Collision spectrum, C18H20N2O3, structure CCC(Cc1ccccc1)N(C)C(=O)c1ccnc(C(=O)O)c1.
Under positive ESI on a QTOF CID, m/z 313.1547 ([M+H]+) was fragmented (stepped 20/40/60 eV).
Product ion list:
strong (>30%): 91.0546 167.0733 168.0802 196.0760 239.1545 267.1494 313.1551
medium (5-30%): 115.0547 141.0703 198.1283 295.1445
weak (<5%): 77.0263 140.0623 166.0659 183.1043
